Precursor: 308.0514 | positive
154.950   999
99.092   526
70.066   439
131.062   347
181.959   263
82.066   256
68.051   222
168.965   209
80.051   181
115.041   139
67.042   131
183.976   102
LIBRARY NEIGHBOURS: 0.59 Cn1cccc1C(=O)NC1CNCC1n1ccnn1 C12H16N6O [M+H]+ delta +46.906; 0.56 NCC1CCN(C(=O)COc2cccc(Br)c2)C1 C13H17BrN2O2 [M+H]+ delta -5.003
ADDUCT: [M+H]+
FORMULA: C12H14BrN5
SMILES: Brc1ccc(-c2nnn(CC3CCNC3)n2)cc1
INSTRUMENT: Bruker timsTOF Pro 2
COLLISION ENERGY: 60 eV
CCS: 171.6
